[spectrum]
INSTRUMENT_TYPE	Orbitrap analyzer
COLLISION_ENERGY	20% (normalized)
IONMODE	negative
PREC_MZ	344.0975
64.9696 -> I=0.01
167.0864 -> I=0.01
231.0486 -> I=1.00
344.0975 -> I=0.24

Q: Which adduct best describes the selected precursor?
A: [M-H]-
Q: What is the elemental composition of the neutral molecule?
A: C18H19NO4S
Q: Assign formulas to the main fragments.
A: 231.0486 C13H11O2S-
Q: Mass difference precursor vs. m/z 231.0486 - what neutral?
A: C5H7NO2
Q: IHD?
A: 10
Q: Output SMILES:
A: c1cc(C)ccc1-c1ccc(S(=O)(=O)N2CCCC2C(=O)O)cc1
Q: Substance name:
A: ((4'-methyl-[1,1'-biphenyl]-4-yl)sulfonyl)proline
